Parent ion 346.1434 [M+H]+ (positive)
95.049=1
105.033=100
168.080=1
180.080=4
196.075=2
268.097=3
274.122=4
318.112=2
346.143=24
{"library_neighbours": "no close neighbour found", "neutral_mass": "345.1365", "formula": "C22H19NO3", "precursor_ion": "C22H20NO3+", "smiles": "CCOC(=O)c1ccc(N(C(=O)c2ccccc2)c2ccccc2)cc1", "name": "ethyl 4-(benzoylanilino)benzoate", "instrument": "Orbitrap ID-X", "collision_energy": "30% (normalized)"}
